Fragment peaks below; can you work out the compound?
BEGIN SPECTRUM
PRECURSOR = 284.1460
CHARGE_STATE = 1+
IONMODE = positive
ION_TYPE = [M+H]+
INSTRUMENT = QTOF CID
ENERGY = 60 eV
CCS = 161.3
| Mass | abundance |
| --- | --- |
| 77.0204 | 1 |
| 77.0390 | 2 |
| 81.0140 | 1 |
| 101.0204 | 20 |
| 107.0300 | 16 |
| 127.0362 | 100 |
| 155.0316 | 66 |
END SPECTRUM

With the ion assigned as [M+H]+, the free molecule has mass 284.1460 - 1.0073 = 283.1387.
Accurate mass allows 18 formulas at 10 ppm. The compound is C15H19F2NO2 (+1.2 ppm, 6 rings plus double bonds).
Main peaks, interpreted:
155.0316 C8H5F2O+, loss of C7H15NO
127.0362 C7H5F2+, loss of C8H15NO2
Fragment-to-structure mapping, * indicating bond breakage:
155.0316 *C(=O)c1cc(F)c(C)cc1F
127.0362 *c1cc(F)c(C)cc1F
Identified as Cc1cc(F)c(C(=O)N2CCCC2CC(C)O)cc1F (molecular formula C15H19F2NO2).
